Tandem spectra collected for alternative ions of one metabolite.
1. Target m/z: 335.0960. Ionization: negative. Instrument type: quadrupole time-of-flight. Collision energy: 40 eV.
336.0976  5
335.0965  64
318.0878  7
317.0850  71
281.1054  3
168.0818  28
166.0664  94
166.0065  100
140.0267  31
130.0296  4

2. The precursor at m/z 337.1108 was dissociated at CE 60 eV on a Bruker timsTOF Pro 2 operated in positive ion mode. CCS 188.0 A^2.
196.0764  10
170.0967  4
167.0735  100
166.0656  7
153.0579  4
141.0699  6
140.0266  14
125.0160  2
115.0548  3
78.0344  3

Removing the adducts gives 336.1033 from 335.0960 as [M-H]-; 336.1035 from 337.1108 as [M+H]+.
- Assigned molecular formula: C20H17ClN2O
- Assigned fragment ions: from the [M-H]- precursor, 317.0850 C20H14ClN2-, 168.0818 C12H10N-, 166.0664 C12H8N-, 166.0065 C8H5ClNO-, 140.0267 C7H7ClN-
- Which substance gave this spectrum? N-(4-chloro-2-methylphenyl)-2-methyl-3-(pyridin-2-yl)benzamide
- Structure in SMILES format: Cc1cc(Cl)ccc1NC(=O)c1cccc(-c2ccccn2)c1C
